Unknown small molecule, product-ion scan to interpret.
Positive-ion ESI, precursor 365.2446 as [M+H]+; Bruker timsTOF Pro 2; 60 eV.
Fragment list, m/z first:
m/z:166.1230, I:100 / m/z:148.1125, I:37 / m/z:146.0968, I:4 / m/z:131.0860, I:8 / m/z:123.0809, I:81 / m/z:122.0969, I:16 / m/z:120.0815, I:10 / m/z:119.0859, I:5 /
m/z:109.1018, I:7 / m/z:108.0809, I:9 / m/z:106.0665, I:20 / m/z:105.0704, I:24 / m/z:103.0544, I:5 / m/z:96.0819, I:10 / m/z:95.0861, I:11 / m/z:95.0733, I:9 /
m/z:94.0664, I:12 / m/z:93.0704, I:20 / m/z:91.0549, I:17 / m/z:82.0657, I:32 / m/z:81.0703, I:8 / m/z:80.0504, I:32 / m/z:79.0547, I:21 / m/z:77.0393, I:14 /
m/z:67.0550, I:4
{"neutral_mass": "364.2362", "precursor_ion": "C20H33N2O4+", "fragments": "166.1230 C10H16NO+, 148.1125 C10H14N+, 123.0809 C8H11O+, 106.0665 C7H8N+, 105.0704 C8H9+, 82.0657 C5H8N+, 80.0504 C5H6N+, 79.0547 C6H7+", "formula": "C20H32N2O4", "rdbe": "6", "groups": "ester, amide, methoxy, secondary amine, piperidine", "smiles": "COC(=O)C1(CNC(=O)C2CCCC23CCNCC3)CC12CCOCC2"}
